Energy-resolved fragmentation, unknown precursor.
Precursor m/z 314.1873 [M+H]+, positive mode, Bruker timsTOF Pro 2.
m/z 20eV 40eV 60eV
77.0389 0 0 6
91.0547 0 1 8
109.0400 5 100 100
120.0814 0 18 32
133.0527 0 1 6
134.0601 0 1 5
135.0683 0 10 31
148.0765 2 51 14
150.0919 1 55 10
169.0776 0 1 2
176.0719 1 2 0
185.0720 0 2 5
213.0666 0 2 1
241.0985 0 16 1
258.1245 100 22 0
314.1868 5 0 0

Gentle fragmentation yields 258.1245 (C14H16N3O2+) as the main ion, while stronger fragmentation makes 109.0400 (C5H5N2O+) the main ion.
1. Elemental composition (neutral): C18H23N3O2
2. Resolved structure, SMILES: Cc1ccc2c(c1)OCCN2C(=O)c1cnn(C(C)(C)C)c1C
3. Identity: 4-(1-tert-butyl-5-methyl-1H-pyrazole-4-carbonyl)-7-methyl-3,4-dihydro-2H-1,4-benzoxazine
